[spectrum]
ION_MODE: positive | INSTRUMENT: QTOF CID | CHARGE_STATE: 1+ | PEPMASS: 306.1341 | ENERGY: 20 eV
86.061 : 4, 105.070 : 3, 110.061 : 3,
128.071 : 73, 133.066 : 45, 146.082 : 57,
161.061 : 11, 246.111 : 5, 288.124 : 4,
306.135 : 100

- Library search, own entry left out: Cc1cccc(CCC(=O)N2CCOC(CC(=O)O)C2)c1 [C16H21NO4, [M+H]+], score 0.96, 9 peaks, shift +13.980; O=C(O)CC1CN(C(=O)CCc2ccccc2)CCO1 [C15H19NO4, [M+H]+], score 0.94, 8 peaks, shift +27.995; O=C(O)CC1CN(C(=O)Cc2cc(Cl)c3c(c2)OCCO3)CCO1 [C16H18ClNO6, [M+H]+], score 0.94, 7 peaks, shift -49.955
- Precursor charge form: [M+H]+
- Chemical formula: C16H19NO5
- Label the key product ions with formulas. 288.124 C16H18NO4+; 161.061 C10H9O2+; 146.082 C6H12NO3+; 133.066 C9H9O+; 128.071 C6H10NO2+
- Connectivity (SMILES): C(C(=O)O)C1CN(C(=O)C2COc3ccccc3C2)CCO1
- Any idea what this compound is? 2-[4-(3,4-dihydro-2H-1-benzopyran-3-carbonyl)morpholin-2-yl]acetic acid
